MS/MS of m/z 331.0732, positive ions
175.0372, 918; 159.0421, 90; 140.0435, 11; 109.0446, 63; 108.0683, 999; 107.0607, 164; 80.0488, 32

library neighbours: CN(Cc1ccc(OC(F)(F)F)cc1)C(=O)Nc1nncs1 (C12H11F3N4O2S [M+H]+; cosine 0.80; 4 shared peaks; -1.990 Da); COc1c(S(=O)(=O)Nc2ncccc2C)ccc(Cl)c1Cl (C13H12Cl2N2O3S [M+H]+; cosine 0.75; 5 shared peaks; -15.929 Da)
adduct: [M+H]+
formula: C14H13F3N2O2S
fragments: 159.0421 C8H6F3+; 109.0446 C7H6F+; 108.0683 C6H8N2+; 107.0607 C6H7N2+
rdbe: 8
smiles: Cc1cnc(CS(=O)(=O)Cc2ccc(C(F)(F)F)cc2)cn1
name: 2-methyl-5-({[4-(trifluoromethyl)phenyl]methanesulfonyl}methyl)pyrazine
instrument: Bruker timsTOF Pro 2
collision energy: 40 eV
ccs: 165.0
